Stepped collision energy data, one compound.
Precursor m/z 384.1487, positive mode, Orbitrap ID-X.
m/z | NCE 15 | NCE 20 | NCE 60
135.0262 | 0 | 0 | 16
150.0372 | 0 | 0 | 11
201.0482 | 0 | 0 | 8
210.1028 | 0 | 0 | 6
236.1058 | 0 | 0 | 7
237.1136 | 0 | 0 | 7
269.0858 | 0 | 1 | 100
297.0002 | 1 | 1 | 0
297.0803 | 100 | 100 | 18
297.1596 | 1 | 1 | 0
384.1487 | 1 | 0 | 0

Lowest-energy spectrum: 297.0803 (C15H13N4OS+) on top. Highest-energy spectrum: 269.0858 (C14H13N4S+) on top.
1. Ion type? [M+H]+
2. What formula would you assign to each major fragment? 297.0803 C15H13N4OS+; 269.0858 C14H13N4S+
3. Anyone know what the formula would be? C19H21N5O2S
4. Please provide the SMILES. Cc1ccc(-n2ncc3c(C)nnc(SCC(=O)N4CCOCC4)c32)cc1
